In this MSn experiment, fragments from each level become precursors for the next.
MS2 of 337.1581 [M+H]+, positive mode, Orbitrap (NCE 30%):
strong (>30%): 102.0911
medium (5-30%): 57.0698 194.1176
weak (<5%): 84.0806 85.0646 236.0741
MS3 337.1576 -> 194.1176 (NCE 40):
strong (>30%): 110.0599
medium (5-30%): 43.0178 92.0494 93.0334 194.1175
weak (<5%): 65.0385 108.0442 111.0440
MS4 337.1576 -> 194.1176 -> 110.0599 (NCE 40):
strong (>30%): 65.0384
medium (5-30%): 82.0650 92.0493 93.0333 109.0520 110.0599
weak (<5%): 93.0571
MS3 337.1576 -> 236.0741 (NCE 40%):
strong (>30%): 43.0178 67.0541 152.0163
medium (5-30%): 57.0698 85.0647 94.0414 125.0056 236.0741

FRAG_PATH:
C17H25N2O3S+ -(C6H9NOS)-> C11H16NO2+ -(C5H8O)-> C6H8NO+
C17H25N2O3S+ -(C5H11NO)-> C12H14NO2S+
Top-ranked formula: C17H24N2O3S. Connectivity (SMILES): CC(C)(C)C(=O)NC(=S)Nc1ccc(OCC2CCCO2)cc1.
